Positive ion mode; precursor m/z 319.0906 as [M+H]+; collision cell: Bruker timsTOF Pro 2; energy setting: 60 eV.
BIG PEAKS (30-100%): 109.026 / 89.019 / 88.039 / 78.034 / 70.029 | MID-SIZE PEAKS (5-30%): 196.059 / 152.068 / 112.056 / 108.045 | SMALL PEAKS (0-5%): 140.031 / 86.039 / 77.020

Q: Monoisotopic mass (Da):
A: 318.0827
Q: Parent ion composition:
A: C13H14F3N2O4+
Q: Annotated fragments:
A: 196.059 C7H9F3NO2+; 152.068 C6H9F3N+; 109.026 C4H4F3+; 108.045 C6H6NO+; 89.019 C4H3F2+; 88.039 C3H6NO2+; 78.034 C5H4N+; 70.029 C3H4NO+
Q: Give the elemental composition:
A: C13H13F3N2O4
Q: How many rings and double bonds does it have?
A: 7
Q: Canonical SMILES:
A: CC1C(C(F)(F)F)OCCN1C(=O)c1ccc(C(=O)O)nc1
